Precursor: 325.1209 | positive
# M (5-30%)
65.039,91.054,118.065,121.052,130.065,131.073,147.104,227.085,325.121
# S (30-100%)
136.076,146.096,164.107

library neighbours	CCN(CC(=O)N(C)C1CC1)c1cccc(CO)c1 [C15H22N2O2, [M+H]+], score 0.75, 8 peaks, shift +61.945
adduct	[M+H]+
candidate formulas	C15H20N2O4S (-2.3 ppm), C13H14F2N6O2 (-3.1 ppm), C21H15F3 (+3.2 ppm); 29 CHNOPSFCl formulas within 5 ppm
formula	C15H20N2O4S
fragments	227.085 C10H15N2O2S+, 147.104 C10H13N+, 146.096 C10H12N+, 131.073 C9H9N+, 130.065 C9H8N+, 118.065 C8H8N+, 91.054 C7H7+, 65.039 C5H5+
diagnostic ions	91.054 = benzyl/tropylium
smiles	CN1CCCc2ccc(S(=O)(=O)NC(=O)C3(C)COC3)cc21
instrument	Orbitrap ID-X, MSn scans merged into one pseudo-MS2
collision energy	merged NCE 20/30/40/60
